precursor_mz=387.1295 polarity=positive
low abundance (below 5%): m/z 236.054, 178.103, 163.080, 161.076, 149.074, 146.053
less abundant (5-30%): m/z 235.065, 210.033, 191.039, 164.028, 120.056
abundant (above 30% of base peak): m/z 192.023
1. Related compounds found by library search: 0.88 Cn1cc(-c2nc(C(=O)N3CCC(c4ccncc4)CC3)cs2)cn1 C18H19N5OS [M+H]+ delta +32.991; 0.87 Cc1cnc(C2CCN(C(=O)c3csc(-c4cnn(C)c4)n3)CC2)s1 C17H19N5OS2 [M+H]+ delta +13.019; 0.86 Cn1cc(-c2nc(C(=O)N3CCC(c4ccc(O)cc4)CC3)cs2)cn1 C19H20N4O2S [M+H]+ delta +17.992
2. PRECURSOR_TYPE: [M+H]+
3. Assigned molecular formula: C19H19FN4O2S
4. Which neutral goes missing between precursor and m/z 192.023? C11H14FNO
5. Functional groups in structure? amide; benzene ring; morpholine; pyrazole; thiazole; aryl fluoride
6. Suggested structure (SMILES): Cc1cc(C2CN(C(=O)c3csc(-c4cnn(C)c4)n3)CCO2)ccc1F
7. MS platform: Bruker timsTOF Pro 2
8. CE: 40 eV
9. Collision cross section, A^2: 197.2
